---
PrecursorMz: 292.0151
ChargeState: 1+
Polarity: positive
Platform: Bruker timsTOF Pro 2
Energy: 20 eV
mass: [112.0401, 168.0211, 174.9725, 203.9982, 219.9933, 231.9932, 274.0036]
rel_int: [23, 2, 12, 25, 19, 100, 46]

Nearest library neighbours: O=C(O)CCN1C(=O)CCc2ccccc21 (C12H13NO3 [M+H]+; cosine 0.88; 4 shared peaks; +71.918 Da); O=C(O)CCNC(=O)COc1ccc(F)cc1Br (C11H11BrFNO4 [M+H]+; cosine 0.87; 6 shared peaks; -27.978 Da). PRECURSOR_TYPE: [M+H]+. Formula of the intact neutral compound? C11H11Cl2NO4. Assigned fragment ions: 274.0036 C11H10Cl2NO3+; 231.9932 C9H8Cl2NO2+; 219.9933 C8H8Cl2NO2+; 203.9982 C8H8Cl2NO+; 112.0401 C5H6NO2+. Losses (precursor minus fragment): H2O (water) to 274.0036; C2H4O2 (acetic acid) to 231.9932. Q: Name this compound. 3-[2-(2,4-dichlorophenoxy)acetamido]propanoic acid. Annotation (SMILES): O=C(O)CCNC(=O)COc1ccc(Cl)cc1Cl.
